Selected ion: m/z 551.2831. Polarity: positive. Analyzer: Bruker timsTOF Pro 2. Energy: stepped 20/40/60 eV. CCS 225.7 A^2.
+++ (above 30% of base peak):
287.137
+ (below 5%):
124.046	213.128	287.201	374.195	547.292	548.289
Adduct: [2M+Na]+
Formula: C14H20N2O3
Fragments: 287.137 C14H20N2NaO3+
Rdbe: 6
